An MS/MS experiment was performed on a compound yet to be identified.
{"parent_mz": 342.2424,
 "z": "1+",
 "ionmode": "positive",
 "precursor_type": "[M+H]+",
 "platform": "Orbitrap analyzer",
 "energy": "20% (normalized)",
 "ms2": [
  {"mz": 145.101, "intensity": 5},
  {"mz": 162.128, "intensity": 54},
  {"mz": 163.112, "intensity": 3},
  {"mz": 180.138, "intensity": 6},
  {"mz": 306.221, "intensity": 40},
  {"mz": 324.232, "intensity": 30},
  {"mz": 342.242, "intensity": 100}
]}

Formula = C22H31NO2
Smiles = C(CC)C(NC(CCC)C(O)c1ccccc1)C(O)c1ccccc1
